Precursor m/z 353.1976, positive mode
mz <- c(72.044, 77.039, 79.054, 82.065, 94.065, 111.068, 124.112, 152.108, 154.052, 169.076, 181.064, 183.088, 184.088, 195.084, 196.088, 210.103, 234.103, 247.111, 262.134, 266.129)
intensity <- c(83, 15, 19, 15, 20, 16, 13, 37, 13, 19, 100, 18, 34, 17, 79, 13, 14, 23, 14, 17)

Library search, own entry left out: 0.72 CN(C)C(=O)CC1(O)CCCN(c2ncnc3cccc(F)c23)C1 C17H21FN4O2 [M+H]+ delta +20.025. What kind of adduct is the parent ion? [M+H]+. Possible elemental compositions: C20H24N4O2 (+1.1 ppm), C14H30Cl2N6 (-1.6 ppm), C20H32OS2 (+2.5 ppm), C12H28N6O4S (+3.0 ppm); 40 CHNOPSFCl formulas within 10 ppm. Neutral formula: C20H24N4O2. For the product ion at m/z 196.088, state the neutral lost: C8H15NO2. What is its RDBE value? 11. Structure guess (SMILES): Cc1ccc2ncc(C#N)c(N3CCCC(O)(CC(=O)N(C)C)C3)c2c1. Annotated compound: 2-[1-(3-cyano-6-methylquinolin-4-yl)-3-hydroxypiperidin-3-yl]-N,N-dimethylacetamide. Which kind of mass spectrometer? Bruker timsTOF Pro 2. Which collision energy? 60 eV. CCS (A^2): 185.2.
